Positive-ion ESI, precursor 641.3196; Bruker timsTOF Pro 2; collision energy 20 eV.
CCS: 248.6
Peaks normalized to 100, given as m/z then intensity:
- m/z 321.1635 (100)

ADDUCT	[2M+H]+
NEUTRAL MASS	320.1558
FORMULA	C17H24N2O2S
